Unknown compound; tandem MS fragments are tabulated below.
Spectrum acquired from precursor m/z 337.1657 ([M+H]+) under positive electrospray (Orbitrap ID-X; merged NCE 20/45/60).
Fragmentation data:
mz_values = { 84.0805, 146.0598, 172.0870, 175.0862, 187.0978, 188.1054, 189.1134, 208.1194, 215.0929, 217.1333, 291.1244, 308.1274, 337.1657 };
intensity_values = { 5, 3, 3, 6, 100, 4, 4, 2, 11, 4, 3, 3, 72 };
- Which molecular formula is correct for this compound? C19H20N4O2
- SMILES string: c1(CNC(=O)c2ccccc2OCC)cc(-c2ccncc2)nn1C
